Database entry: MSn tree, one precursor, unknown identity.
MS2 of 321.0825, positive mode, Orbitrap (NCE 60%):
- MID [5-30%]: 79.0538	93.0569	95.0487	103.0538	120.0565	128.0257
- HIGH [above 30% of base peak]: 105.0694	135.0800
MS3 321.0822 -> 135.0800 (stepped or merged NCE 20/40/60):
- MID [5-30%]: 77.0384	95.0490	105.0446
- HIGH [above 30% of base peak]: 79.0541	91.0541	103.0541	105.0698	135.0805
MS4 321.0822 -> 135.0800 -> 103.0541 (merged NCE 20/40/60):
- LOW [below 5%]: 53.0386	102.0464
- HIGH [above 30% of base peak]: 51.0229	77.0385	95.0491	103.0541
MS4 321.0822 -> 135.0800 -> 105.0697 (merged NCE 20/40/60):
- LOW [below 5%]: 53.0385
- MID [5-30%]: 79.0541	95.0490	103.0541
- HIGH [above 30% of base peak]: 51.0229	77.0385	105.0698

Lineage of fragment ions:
C16H18ClN2OS+ -(C7H7ClN2S)-> C9H11O+ -(CH4O)-> C8H7+
C16H18ClN2OS+ -(C7H7ClN2S)-> C9H11O+ -(CH2O)-> C8H9+
Give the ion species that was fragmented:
[M+H]+
Neutral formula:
C16H17ClN2OS
Connectivity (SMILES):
c1(CCNC(=S)Nc2cccc(Cl)c2)ccc(OC)cc1
